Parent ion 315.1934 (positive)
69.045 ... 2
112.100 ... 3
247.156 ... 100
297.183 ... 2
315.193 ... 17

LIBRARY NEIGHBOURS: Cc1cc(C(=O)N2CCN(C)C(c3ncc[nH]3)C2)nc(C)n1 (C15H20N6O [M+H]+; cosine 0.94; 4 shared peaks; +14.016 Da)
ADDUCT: [M+H]+
CANDIDATE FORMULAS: C16H22N6O (+2.0 ppm), C15H26F4O2 (-2.4 ppm), C15H29F3OS (-9.5 ppm); 23 CHNOPSFCl formulas within 10 ppm
FORMULA: C16H22N6O
FRAGMENTS: 247.156 C13H19N4O+
GROUPS: amide; tertiary amine; piperazine; imidazole; pyrimidine
SMILES: c1(C(=O)N2CCN(CC)C(c3ncc[nH]3)C2)cc(C)nc(C)n1
INSTRUMENT: Bruker timsTOF Pro 2
COLLISION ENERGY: 20 eV
CCS: 173.7
